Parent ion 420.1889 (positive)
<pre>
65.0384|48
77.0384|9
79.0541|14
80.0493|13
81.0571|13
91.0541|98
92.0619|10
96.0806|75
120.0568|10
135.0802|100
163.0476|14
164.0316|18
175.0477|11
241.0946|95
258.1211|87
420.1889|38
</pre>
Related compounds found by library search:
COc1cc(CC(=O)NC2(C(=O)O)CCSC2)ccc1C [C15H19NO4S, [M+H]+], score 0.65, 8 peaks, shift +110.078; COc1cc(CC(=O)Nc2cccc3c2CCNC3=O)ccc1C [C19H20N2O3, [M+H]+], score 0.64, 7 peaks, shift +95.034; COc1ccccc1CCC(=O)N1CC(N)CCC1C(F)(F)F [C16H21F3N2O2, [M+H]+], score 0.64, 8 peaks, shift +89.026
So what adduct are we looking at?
[M+H]+
Candidate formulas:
C14H28F3N5O4S (+0.5 ppm), C22H24F3N3O2 (-1.0 ppm), C24H28ClF2NO (-2.7 ppm), C14H32Cl2FN7S (+3.6 ppm); 64 CHNOPSFCl formulas within 5 ppm
Give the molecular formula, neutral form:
C22H24F3N3O2
Which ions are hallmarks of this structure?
91.0541 = benzyl/tropylium; 77.0384 = phenyl
Present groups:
amide, methoxy, benzene ring, pyridine, pyrrolidine, trifluoromethyl
Which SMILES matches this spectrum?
COc1ccc(CC(=O)N2CCC3CN(c4ccc(C(F)(F)F)cn4)CC32)cc1C
Instrument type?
Orbitrap ID-X, MSn scans merged into one pseudo-MS2
Energy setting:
NCE 20/40/45/60 merged
